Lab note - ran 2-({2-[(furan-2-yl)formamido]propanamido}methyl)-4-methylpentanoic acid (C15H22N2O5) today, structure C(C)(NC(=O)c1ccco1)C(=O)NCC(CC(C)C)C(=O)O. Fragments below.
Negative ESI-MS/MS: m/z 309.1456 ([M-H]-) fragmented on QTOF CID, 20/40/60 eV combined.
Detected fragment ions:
strong (>30%): 113.036 181.062 309.146
medium (5-30%): 127.077 144.103
weak (<5%): 164.035
